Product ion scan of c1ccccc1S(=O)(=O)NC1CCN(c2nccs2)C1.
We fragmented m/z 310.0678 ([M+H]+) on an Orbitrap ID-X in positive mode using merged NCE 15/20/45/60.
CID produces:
big peaks [over 30%]: [310.068 [C13H16N3O2S2+]]
mid-size peaks [5 to 30%]: [153.048 [C7H9N2S+]	114.024 [C4H6N2S+]	113.017 [C4H5N2S+]	86.006 [C3H4NS+]]
small peaks [up to 5%]: [138.024 [C6H6N2S+]	137.017 [C6H5N2S+]	126.024 [C5H6N2S+]	125.017 [C5H5N2S+]	95.049	68.049 [C4H6N+]	56.049 [C3H6N+]]
